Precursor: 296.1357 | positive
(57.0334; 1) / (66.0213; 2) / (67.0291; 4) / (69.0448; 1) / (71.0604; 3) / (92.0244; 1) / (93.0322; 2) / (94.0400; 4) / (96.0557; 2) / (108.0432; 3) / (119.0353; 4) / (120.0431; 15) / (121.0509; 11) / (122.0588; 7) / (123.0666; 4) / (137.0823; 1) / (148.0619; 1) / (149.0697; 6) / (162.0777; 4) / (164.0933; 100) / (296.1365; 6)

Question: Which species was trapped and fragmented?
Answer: [M+H]+
Question: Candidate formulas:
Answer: C12H23ClFN3S (-0.3 ppm), C12H17N5O4 (+1.3 ppm), C10H22N3O5P (-4.4 ppm), C14H24Cl2FN (+4.9 ppm); 10 CHNOPSFCl formulas within 5 ppm
Question: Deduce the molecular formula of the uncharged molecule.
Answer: C12H17N5O4
Question: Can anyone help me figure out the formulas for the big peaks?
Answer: 164.0933 C7H10N5+; 162.0777 C7H8N5+; 149.0697 C6H7N5+; 122.0588 C5H6N4+; 121.0509 C5H5N4+; 120.0431 C5H4N4+; 119.0353 C5H3N4+
Question: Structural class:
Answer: Nucleosides, nucleotides, and analogues > Purine nucleosides
Question: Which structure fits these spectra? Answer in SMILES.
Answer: CN(C)c1ncnc2c1ncn2C1OC(CO)C(O)C1O
Question: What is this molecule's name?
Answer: N6,N6-Dimethyladenosine
Question: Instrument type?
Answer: Orbitrap ID-X, MSn scans merged into one pseudo-MS2
Question: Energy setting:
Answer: merged NCE 20/30/40/60
